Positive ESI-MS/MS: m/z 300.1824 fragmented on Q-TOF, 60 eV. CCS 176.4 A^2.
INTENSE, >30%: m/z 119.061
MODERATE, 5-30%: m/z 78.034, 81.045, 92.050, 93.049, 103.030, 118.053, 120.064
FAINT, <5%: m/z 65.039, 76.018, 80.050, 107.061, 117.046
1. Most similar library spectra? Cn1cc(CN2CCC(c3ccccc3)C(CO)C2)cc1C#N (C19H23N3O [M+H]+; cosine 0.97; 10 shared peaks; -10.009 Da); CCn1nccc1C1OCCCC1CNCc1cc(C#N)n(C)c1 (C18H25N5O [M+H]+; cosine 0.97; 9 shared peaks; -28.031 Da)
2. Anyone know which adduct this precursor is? [M+H]+
3. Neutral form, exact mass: 299.1746
4. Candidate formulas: C16H21N5O (+1.7 ppm), C14H26N3O2P (-3.8 ppm), C8H25N7O3S (+3.9 ppm), C11H27FN3O3P (-7.6 ppm); 17 CHNOPSFCl formulas within 10 ppm
5. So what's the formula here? C16H21N5O
6. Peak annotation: 119.061 C7H7N2+; 92.050 C6H6N+; 78.034 C5H4N+
7. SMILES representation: Cn1cc(CNCC2CCCOC2c2ccn[nH]2)cc1C#N
8. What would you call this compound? 1-methyl-4-[({[(2R,3S)-2-(1H-pyrazol-5-yl)oxan-3-yl]methyl}amino)methyl]-1H-pyrrole-2-carbonitrile
